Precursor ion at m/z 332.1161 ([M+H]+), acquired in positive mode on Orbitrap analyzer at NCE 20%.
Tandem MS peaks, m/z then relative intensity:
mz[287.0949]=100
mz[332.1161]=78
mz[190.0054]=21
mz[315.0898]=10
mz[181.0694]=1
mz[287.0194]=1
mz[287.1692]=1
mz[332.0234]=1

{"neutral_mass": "331.1088", "formula": "C17H18ClN3O2", "neutral_losses": "H3N (ammonia) to 315.0898, CH3NO (formamide (or NH3 + CO)) to 287.0949", "groups": "amide; benzene ring; pyridine; aryl chloride", "smiles": "NC(=O)C1(NC(=O)c2ccc(Cl)c3ncccc23)CCCCC1", "name": "N-(1-carbamoylcyclohexyl)-8-chloroquinoline-5-carboxamide"}
